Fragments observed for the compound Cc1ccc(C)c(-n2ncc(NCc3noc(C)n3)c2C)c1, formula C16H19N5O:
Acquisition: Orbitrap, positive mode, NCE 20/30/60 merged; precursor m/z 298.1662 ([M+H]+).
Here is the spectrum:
strong (>30%): 214.1337 298.1662 105.0697
medium (5-30%): 146.0962 93.0445 131.0728 185.1071 69.0445
